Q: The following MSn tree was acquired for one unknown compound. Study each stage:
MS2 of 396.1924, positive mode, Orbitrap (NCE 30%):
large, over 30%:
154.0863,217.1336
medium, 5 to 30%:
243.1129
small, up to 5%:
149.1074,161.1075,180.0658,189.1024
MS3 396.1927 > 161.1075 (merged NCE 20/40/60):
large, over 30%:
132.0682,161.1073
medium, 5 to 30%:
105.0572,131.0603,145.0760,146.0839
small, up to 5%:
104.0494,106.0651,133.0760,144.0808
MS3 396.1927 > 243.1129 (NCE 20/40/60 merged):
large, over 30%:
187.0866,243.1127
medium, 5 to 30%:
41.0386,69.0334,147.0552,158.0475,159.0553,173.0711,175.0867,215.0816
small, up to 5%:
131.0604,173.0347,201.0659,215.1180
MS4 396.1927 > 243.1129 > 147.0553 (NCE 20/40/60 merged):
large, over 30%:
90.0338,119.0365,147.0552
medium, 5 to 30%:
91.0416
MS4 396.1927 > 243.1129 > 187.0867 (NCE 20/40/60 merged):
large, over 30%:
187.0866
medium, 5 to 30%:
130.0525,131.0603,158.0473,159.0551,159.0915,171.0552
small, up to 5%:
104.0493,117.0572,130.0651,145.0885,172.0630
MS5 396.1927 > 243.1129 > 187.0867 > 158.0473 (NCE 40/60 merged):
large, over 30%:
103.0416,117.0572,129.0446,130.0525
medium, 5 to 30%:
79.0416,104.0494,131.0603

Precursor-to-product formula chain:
C22H26N3O4+ -(C12H13NO4)-> C10H13N2+
C22H26N3O4+ -(C8H11NO2)-> C14H15N2O2+ -(C6H8O)-> C8H7N2O+
C22H26N3O4+ -(C8H11NO2)-> C14H15N2O2+ -(C3H4O)-> C11H11N2O+ -(C2H5)-> C9H6N2O+
1. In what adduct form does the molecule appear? [M+H]+
2. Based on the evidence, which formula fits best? C22H25N3O4
3. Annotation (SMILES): COc1cc(NC(=O)Nc2ccc3c(c2)CCCN3C(=O)C2CC2)cc(OC)c1
